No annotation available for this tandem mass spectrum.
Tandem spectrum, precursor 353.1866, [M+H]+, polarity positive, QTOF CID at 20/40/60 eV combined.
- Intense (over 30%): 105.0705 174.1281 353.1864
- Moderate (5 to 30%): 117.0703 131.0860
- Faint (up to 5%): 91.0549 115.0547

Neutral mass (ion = [M+H]+): 353.1866 - 1.0073 = 352.1793 Da.
Mass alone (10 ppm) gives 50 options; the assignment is C21H24N2O3, error +1.8 ppm, RDBE 11.
Proposed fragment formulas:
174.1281 C12H16N+, loss of C9H9NO3
131.0860 C10H11+, loss of C11H14N2O3
117.0703 C9H9+, loss of C12H16N2O3
105.0705 C8H9+, loss of C13H16N2O3
91.0549 C7H7+, loss of C14H18N2O3; benzyl/tropylium
On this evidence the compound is 4-{[2-(2,3,4,5-tetrahydro-1H-2-benzazepin-2-yl)propanamido]methyl}benzoic acid (C21H24N2O3), SMILES CC(C(=O)NCc1ccc(C(=O)O)cc1)N1CCCc2ccccc2C1.
